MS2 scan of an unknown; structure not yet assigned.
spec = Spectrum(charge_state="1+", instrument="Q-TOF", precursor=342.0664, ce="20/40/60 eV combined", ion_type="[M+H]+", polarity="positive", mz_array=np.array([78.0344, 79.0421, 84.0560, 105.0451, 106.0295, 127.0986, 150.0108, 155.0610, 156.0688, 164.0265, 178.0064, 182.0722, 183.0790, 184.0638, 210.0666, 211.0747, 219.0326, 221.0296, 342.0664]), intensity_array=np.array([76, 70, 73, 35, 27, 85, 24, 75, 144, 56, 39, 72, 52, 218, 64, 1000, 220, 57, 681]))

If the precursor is [M+H]+, then M = 342.0664 - 1.0073 = 341.0591 Da.
Elemental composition C15H11N5O3S (+2.5 ppm, RDBE 13), picked from 103 formulas within 10 ppm.
Fragment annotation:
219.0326 C9H7N4OS+, loss of C6H5NO2
210.0666 C12H8N3O+, loss of C3H4N2O2S
182.0722 C11H8N3+, loss of C4H4N2O3S
105.0451 C6H5N2+, loss of C9H7N3O3S
79.0421 C5H5N+, loss of C10H7N4O3S
78.0344 C5H4N+, loss of C10H8N4O3S
Which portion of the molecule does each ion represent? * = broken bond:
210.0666 *Nc1ccc2nc(-c3ccccn3)oc2c1
79.0421 *c1ccccn1
78.0344 *c1ccccn1
Record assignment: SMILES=O=S(=O)(Nc1ccc2nc(-c3ccccn3)oc2c1)c1c[nH]cn1; formula=C15H11N5O3S
